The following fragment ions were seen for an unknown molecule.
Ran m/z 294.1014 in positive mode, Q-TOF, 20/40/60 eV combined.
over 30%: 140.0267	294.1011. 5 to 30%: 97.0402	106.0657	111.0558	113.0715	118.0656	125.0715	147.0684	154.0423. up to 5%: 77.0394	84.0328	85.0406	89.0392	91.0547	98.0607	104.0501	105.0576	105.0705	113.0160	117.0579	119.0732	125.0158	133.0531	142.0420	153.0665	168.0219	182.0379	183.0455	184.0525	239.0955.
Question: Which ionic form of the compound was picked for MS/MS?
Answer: [M+H]+
Question: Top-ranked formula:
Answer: C14H16ClN3O2
Question: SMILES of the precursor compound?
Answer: CCn1cc(OCC(=O)Nc2cc(Cl)ccc2C)cn1
Question: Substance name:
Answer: N-(5-chloro-2-methylphenyl)-2-[(1-ethyl-1H-pyrazol-4-yl)oxy]acetamide
